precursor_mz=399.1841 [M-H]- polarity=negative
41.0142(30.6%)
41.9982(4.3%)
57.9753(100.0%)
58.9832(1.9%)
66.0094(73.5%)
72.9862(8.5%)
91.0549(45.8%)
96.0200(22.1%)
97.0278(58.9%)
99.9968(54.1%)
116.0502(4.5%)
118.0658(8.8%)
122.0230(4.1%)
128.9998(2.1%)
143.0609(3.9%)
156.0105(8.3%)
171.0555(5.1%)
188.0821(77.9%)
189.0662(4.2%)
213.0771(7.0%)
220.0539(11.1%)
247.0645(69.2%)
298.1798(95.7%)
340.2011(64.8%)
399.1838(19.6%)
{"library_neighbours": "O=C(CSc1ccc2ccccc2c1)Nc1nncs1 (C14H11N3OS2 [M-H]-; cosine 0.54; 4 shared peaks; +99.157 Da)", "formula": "C21H28N4O2S", "name": "N-)(2R)-1-oxo-3-phenyl-1-(1,3,4-thiadiazol-2-ylamino)propan-2-yl(-4-propan-2-ylcyclohexane-1-carboxamide", "smiles": "CC(C)C1CCC(C(=O)NC(Cc2ccccc2)C(=O)Nc2nncs2)CC1", "instrument": "Orbitrap ID-X, MSn scans merged into one pseudo-MS2", "collision_energy": "NCE 20/30/40/60 merged"}
